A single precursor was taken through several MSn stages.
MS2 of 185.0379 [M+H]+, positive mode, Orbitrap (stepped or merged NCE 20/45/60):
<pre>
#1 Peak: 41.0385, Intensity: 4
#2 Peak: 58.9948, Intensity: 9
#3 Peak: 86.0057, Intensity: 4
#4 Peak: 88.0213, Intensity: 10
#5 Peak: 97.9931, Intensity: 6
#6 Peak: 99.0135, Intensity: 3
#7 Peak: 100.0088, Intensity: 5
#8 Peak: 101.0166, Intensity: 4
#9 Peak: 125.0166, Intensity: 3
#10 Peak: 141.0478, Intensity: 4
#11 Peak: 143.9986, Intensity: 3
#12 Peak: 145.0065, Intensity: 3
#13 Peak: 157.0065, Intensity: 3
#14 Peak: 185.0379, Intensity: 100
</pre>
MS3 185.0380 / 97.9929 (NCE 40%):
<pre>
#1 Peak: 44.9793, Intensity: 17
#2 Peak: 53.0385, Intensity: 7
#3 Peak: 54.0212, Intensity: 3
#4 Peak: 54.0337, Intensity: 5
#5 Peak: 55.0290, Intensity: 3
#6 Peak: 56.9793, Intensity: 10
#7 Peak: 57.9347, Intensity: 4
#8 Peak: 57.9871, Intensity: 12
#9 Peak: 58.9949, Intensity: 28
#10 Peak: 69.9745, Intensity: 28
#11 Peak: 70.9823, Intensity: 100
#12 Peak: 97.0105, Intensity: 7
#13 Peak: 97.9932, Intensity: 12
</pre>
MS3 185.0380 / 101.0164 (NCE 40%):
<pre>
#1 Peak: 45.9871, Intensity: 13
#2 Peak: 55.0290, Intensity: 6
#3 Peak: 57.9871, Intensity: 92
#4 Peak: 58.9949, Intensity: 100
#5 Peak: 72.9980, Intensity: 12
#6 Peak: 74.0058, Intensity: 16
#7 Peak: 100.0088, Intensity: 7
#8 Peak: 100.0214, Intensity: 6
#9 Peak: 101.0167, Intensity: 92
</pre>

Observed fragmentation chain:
C7H9N2O2S+, minus C4H7O2 gives C3H2N2S+
C7H9N2O2S+, minus C4H4O2 gives C3H5N2S+
1. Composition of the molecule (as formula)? C7H8N2O2S
2. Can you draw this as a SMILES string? O=C(O)c1cnc(NC2CC2)s1
